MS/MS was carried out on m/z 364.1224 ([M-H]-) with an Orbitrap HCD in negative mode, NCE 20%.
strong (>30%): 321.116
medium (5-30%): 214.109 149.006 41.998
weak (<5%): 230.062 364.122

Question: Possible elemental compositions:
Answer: C15H25Cl2F4N (-0.9 ppm), C11H23N7O3S2 (-1.9 ppm), C19H19N5OS (-3.7 ppm); 44 CHNOPSFCl formulas within 5 ppm
Question: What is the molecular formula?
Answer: C19H19N5OS
Question: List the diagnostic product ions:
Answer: 41.998 = cyanate
Question: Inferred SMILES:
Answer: CCc1c(C#N)c(SC(C(N)=O)c2ccccc2)nc(N(C)C)c1C#N
